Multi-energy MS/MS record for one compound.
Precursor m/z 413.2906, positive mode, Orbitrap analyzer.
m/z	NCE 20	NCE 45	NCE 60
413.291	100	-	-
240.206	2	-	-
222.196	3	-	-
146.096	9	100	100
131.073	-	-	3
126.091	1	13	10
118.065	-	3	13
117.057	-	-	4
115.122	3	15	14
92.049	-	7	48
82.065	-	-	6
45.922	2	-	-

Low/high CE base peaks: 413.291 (C24H37N4O2+) / 146.096 (C10H12N+).
{"adduct": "[M+H]+", "fragments": "146.096 C10H12N+, 126.091 C7H12NO+, 118.065 C8H8N+, 115.122 C6H15N2+, 92.049 C6H6N+", "formula": "C24H36N4O2", "smiles": "CCN1CCN(C(=O)CC2CCN(C(=O)C3(c4cccnc4)CCCC3)CC2)CC1"}
